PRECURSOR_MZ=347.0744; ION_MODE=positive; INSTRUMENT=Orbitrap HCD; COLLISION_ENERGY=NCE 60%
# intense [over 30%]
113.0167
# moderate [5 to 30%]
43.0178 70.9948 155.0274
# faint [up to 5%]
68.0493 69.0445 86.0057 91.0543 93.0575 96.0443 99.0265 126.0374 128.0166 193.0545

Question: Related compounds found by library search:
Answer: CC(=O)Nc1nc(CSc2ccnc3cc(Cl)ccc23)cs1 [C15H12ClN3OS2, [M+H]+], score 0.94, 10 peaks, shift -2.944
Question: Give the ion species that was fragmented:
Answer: [M+H]+
Question: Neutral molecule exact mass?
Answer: 346.0671
Question: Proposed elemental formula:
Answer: C14H14N6OS2
Question: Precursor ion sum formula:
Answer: C14H15N6OS2+
Question: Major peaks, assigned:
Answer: 155.0274 C6H7N2OS+; 113.0167 C4H5N2S+; 43.0178 C2H3O+
Question: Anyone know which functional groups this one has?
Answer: amide, thioether, pyridine, thiazole
Question: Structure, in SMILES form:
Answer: CC(=O)Nc1nc(CSc2nnc(-c3ccncc3)n2C)cs1
